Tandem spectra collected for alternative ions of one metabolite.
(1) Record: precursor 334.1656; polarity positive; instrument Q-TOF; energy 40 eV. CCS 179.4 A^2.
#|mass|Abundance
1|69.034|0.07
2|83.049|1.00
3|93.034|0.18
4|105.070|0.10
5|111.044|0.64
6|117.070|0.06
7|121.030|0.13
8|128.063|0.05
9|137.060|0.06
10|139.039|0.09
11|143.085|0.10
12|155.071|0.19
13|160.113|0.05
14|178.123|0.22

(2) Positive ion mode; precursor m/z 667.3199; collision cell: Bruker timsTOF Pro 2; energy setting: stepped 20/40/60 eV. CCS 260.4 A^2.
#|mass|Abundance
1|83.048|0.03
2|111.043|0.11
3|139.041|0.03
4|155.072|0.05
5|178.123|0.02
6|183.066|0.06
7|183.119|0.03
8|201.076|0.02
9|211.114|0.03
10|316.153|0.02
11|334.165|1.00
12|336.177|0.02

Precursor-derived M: 333.1583 from 334.1656 as [M+H]+; 333.1563 from 667.3199 as [2M+H]+.
- What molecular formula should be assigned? C18H23NO5
- For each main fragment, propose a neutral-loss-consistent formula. from the [2M+H]+ precursor, 334.165 C18H24NO5+, 183.066 C9H11O4+, 111.043 C6H7O2+
- Putative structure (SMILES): Cc1ccccc1C1CN(C(=O)C2=CC(O)C(O)C(O)C2)CCO1
